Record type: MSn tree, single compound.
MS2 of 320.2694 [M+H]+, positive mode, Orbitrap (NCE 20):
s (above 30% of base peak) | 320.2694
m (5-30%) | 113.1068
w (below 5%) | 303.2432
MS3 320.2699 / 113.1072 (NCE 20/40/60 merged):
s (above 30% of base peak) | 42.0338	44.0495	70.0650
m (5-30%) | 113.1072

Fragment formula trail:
C19H34N3O+, minus C13H21NO gives C6H13N2+
- Suggest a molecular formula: C19H33N3O
- Output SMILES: CN(CC12CC3CC(CC(C3)C1)C2)C(=O)CN1CCC(N)CC1
- Molecule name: N-[(adamantan-1-yl)methyl]-2-(4-aminopiperidin-1-yl)-N-methylacetamide
